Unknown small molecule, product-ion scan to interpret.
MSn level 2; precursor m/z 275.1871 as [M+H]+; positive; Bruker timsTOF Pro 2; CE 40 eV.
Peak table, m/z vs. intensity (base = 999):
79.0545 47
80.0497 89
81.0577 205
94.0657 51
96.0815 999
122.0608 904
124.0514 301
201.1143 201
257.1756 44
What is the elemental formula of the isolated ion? C15H23N4O+
To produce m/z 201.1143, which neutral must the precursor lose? C4H10O
Composition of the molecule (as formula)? C15H22N4O
Number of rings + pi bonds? 7
Predicted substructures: amide, pyrazole
What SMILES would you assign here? CCC(C)n1nc(NC(=O)c2ccc(C)n2C)cc1C
